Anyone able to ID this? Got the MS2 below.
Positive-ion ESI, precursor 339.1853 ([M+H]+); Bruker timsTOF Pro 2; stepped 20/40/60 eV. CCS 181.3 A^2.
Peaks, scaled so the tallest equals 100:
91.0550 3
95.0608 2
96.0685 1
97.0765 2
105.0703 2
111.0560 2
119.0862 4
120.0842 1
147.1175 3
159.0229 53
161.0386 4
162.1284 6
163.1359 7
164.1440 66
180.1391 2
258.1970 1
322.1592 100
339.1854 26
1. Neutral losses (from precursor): H3N (ammonia) to 322.1592
2. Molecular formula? C16H26N4O2S
3. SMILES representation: Cc1n[nH]c(C)c1S(=O)(=O)NCC1(N)C2CC3CC(C2)CC1C3
